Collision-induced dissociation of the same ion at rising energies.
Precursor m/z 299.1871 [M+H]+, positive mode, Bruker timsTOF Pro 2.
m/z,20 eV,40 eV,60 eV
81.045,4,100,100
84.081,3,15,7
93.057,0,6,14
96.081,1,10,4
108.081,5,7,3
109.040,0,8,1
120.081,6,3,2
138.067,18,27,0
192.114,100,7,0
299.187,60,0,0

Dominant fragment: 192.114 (C10H14N3O+) at low energy, 81.045 (C4H5N2+) at high energy.
1. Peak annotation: 192.114 C10H14N3O+; 138.067 C6H8N3O+; 93.057 C6H7N+; 84.081 C5H10N+; 81.045 C4H5N2+
2. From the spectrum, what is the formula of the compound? C17H22N4O
3. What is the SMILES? CN(c1ccccc1)C1CCN(C(=O)Cn2cccn2)CC1
